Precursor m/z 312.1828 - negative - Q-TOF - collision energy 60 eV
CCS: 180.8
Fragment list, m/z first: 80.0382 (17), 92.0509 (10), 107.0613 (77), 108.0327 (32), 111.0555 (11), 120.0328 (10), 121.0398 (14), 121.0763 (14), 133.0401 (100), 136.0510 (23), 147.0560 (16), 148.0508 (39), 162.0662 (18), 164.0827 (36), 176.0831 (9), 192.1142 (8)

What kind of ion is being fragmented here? [M-H]-
What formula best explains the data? C17H23N5O
What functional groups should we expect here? amide; aniline nitrogen; pyridine; piperidine; pyrazole
Predicted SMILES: Cc1cc(N2CCCC(c3n[nH]cc3C(=O)N(C)C)C2)ccn1
